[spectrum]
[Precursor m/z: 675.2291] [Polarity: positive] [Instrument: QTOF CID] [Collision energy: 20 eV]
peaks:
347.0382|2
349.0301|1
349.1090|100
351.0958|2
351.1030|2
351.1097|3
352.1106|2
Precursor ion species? [2M+Na]+. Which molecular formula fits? C17H18N4OS. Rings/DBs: 11.
